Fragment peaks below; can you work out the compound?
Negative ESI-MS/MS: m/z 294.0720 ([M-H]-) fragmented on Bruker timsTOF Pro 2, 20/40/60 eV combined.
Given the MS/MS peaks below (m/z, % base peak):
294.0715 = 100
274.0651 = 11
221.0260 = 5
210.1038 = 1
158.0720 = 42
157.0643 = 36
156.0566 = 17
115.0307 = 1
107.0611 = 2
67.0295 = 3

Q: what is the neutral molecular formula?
C13H14FN3O2S
Structure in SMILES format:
c1cn(-c2cccc(NS(=O)(=O)CC3(F)CC3)c2)cn1
State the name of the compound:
1-(1-fluorocyclopropyl)-N-[3-(1H-imidazol-1-yl)phenyl]methanesulfonamide
